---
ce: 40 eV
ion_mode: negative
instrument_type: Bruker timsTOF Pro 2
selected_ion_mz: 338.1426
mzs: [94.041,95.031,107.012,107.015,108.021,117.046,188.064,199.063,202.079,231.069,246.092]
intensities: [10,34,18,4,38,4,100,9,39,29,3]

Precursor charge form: [M-H]-. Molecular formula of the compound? C18H18FN5O. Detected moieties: urea; benzene ring; pyridine; pyrazole; aryl fluoride. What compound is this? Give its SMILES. c1cc(CN(C)C(=O)Nc2cnn(Cc3ccccn3)c2)ccc1F. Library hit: 1-[(4-fluorophenyl)methyl]-1-methyl-3-{1-[(pyridin-2-yl)methyl]-1H-pyrazol-4-yl}urea.
